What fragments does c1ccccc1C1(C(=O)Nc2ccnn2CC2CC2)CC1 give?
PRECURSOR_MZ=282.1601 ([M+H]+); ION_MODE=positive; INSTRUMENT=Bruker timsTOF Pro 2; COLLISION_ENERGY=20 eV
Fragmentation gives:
228.1140;100
282.1611;77
117.0709;17
210.1030;13
254.1657;6
240.1139;5
264.1499;3
145.0656;3
